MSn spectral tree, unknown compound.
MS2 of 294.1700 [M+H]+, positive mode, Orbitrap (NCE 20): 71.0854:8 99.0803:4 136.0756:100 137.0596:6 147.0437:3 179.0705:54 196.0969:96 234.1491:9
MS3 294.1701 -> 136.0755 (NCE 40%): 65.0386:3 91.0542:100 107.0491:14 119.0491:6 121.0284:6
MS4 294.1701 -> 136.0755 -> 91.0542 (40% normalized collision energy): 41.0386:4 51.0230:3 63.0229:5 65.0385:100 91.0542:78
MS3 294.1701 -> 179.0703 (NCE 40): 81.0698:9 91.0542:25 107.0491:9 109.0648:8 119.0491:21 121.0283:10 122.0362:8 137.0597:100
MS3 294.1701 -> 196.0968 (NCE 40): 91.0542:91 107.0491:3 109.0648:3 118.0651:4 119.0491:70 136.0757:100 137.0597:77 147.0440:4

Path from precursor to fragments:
C16H24NO4+ -(C8H14O3)-> C8H10NO+ -(CH3NO)-> C7H7+
C16H24NO4+ -(C6H13NO)-> C10H11O3+
C16H24NO4+ -(C6H10O)-> C10H14NO3+
What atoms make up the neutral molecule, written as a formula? C16H23NO4. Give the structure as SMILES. CCCCCC(=O)NC(Cc1ccc(O)cc1)C(=O)OC. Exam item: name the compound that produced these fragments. Defensamide.
